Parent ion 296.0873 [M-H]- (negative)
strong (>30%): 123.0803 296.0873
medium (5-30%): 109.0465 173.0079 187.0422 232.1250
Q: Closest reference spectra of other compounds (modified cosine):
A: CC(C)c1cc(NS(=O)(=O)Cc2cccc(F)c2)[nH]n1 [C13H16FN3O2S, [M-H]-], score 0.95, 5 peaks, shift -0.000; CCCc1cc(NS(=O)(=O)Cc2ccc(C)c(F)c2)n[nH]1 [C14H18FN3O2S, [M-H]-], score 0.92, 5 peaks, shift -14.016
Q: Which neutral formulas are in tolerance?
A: C13H16FN3O2S (-0.5 ppm), C14H20NO2PS (-2.2 ppm), C15H17ClFNO2 (+4.7 ppm), C8H19N5O3S2 (+5.5 ppm), C12H21ClFNO2S (-6.7 ppm); 35 CHNOPSFCl formulas within 10 ppm
Q: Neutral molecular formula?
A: C13H16FN3O2S
Q: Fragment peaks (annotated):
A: 187.0422 C6H9N3O2S-; 173.0079 C7H6FO2S-; 109.0465 C7H6F-
Q: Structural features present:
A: sulfonamide; benzene ring; pyrazole; aryl fluoride
Q: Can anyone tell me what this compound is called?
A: 1-(3-fluorophenyl)-N-(5-propyl-1H-pyrazol-3-yl)methanesulfonamide
Q: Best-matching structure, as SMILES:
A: CCCc1cc(NS(=O)(=O)Cc2cccc(F)c2)n[nH]1
Q: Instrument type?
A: Bruker timsTOF Pro 2
Q: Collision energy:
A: 20 eV
Q: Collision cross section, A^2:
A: 166.5
